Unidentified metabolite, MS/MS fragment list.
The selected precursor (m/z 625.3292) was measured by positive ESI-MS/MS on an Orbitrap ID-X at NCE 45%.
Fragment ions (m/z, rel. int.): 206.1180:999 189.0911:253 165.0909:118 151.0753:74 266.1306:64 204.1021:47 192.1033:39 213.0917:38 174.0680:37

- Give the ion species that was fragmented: [M+H]+
- Determine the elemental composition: C38H44N2O6
- Output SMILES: C(c1ccc(Oc2cc(CC3c4cc(OC)c(OC)cc4CCN3C)ccc2O)cc1)C1c2cc(OC)c(OC)cc2CCN1C
- Proper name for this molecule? Dauricine
